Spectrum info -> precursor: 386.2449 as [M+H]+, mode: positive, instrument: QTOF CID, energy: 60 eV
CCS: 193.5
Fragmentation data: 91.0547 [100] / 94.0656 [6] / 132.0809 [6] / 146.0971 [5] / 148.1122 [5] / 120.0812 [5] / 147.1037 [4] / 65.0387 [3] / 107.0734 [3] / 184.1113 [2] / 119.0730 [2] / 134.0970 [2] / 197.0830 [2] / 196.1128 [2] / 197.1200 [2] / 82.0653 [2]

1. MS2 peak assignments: 132.0809 C9H10N+; 94.0656 C6H8N+; 91.0547 C7H7+
2. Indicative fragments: 91.0547 = benzyl/tropylium
3. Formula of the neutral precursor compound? C22H31N3O3
4. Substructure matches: amide, alcohol, tertiary amine, benzene ring, piperidine
5. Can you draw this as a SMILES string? CNC(=O)c1ccc(C2CCCCN2CC(O)COCc2ccccc2)n1C
